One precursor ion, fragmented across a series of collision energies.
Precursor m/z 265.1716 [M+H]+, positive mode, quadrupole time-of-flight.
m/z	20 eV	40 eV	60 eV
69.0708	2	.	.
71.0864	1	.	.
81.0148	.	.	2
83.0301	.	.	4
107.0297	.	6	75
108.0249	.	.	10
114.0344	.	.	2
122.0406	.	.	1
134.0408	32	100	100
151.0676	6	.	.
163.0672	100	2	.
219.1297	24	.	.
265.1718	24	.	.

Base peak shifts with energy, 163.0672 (C9H8FN2+) first, then 134.0408 (C8H5FN+) at the top of the ramp.
{"fragments": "219.1297 C13H16FN2+; 163.0672 C9H8FN2+; 134.0408 C8H5FN+; 107.0297 C7H4F+", "formula": "C15H21FN2O", "smiles": "c1(F)ccc(C#N)cc1CNC(COCC)C(C)C", "name": "3-{[(1-ethoxy-3-methylbutan-2-yl)amino]methyl}-4-fluorobenzonitrile"}
